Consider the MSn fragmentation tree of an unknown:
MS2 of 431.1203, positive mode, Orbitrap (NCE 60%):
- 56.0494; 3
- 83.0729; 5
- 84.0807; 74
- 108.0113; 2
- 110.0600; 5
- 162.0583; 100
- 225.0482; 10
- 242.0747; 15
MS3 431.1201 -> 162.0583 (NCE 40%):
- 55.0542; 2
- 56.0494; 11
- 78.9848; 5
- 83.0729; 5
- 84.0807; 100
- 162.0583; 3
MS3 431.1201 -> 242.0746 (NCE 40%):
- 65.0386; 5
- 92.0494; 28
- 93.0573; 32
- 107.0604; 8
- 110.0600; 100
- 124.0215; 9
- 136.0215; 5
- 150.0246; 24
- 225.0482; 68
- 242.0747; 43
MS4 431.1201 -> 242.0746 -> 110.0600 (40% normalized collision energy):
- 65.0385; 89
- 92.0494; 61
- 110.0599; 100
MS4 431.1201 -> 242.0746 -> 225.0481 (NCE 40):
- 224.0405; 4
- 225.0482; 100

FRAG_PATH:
C20H23N4O3S2+ -(C14H11N3OS)-> C6H12NO2S+
C20H23N4O3S2+ -(C7H11NO3S)-> C13H12N3S+ -(H3N)-> C13H9N2S+
ADDUCT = [M+H]+
FORMULA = C20H22N4O3S2
SMILES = CS(=O)(=O)N1CCCCC1C(=O)N(Cc1ccccn1)c1nc2ccccc2s1
